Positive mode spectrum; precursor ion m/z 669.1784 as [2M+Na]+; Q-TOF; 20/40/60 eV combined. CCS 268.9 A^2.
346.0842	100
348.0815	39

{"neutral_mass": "323.0949", "formula": "C14H15ClFN5O"}
